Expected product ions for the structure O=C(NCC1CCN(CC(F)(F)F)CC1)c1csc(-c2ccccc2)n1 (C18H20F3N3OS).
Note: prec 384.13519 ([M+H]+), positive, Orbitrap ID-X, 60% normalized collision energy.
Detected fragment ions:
- TALL: 180.09929 [C8H13F3N+]	206.02688
- MEDIUM: 69.06953 [C5H9+]	160.02128 [C9H6NS+]	112.03650 [C3H5F3N+]	126.05214 [C4H7F3N+]	188.01625 [C10H6NOS+]	138.05226 [C5H7F3N+]
